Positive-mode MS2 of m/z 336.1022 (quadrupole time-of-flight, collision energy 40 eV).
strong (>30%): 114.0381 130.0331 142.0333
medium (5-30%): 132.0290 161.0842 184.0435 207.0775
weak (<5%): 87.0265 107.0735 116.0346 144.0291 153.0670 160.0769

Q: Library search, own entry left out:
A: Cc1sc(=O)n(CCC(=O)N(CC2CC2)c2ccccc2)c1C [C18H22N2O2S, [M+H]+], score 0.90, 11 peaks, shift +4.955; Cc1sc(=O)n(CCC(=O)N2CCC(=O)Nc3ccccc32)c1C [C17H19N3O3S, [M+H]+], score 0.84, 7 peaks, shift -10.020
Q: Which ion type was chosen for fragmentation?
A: [M+H]+
Q: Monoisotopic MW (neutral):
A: 335.0940
Q: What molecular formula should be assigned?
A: C15H17N3O4S
Q: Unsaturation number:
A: 9
Q: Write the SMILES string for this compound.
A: Cc1sc(=O)n(CCC(=O)N(C)c2cccc([N+](=O)[O-])c2)c1C
Q: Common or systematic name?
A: 3-(4,5-dimethyl-2-oxo-2,3-dihydro-1,3-thiazol-3-yl)-N-methyl-N-(3-nitrophenyl)propanamide
